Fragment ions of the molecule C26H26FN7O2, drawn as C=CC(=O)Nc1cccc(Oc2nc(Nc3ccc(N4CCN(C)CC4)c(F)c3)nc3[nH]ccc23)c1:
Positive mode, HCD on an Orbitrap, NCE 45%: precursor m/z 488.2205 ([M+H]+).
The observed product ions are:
m/e	488.219	434.209	433.202	403.131	377.151	279.087	267.067	257.070	225.077	146.060	135.047	109.039	99.091	97.076	84.080	72.080	70.065	58.065	56.049	55.018
RelativeIntensity	0.12	0.09	0.07	0.31	0.14	0.23	0.16	0.22	0.19	0.13	0.07	0.16	0.34	0.16	0.07	0.20	1.00	0.52	0.13	0.07
ion	C26H27FN7O2+	-	-	C21H16FN6O2+	-	C15H11N4O2+	C14H8FN4O+	-	C12H9N4O+	C9H8NO+	C8H6FN+	-	C5H11N2+	C5H9N2+	C5H10N+	C4H10N+	C4H8N+	C3H8N+	C3H6N+	C3H3O+
